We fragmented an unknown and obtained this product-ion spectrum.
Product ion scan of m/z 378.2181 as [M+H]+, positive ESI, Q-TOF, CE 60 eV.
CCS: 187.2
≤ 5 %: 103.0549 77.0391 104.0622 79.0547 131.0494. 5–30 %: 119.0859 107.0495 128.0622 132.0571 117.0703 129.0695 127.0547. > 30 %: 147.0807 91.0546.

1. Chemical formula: C23H27N3O2
2. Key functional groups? tertiary amine, benzene ring, pyrimidine
3. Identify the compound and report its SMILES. c12ccccc1nc(CN(CCc1ccc3c(c1)CCO3)C(C)CC)[nH]c2=O
